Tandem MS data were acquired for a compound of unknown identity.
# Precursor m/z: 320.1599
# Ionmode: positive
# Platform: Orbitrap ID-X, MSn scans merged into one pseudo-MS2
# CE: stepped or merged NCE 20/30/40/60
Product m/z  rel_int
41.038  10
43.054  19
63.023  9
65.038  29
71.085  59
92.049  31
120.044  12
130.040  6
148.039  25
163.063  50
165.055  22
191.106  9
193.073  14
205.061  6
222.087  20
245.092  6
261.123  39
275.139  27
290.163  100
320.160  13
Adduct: [M+H]+
Fragments: 222.087 C10H12N3O3+, 71.085 C5H11+, 65.038 C5H5+
Formula: C16H21N3O4
Groups: amide, methoxy, benzene ring
Smiles: CCC(CC)C(=O)Nc1nonc1-c1ccc(OC)c(OC)c1
